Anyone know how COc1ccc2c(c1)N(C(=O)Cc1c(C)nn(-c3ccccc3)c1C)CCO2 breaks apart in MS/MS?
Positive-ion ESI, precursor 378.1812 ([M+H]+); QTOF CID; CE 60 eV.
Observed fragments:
118.0661 7 C8H8N+
130.0662 17 C9H8N+
143.0721 15
144.0817 52 C10H10N+
168.0817 10 C12H10N+
171.0925 6 C11H11N2+
185.1083 100 C12H13N2+
CCS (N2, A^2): 194.4
